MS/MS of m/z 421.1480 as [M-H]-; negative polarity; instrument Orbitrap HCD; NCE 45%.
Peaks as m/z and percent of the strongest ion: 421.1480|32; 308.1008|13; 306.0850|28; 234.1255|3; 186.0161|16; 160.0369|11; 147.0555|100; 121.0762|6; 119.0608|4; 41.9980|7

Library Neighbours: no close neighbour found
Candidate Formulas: C19H25F3O7 (+0.1 ppm), C20H21F3N4O3 (-3.1 ppm), C19H29Cl2FN2O3 (+3.2 ppm); 96 CHNOPSFCl formulas within 5 ppm
Formula: C20H21F3N4O3
Fragments: 160.0369 C7H5F3N-; 147.0555 C8H7N2O-; 121.0762 C7H9N2-; 119.0608 C7H7N2-; 41.9980 CNO-
Smiles: c1cc(NC(=O)Cn2nc(C(=O)N3CCOCC3)cc2C2CC2)cc(C(F)(F)F)c1
